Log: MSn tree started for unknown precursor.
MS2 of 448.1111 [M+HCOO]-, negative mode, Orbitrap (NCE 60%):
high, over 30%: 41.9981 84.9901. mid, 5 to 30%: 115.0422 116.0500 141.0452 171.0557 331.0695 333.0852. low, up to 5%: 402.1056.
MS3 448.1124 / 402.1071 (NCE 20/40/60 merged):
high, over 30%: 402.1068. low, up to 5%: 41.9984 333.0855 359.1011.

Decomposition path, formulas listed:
C21H17F3N3O5-, minus CH2O2 gives C20H15F3N3O3-
FORMULA	C20H16F3N3O3
SMILES	c1c(C(=O)N2CCNC(=O)C2c2ccc(OC(F)(F)F)cc2)ccc2cc[nH]c12
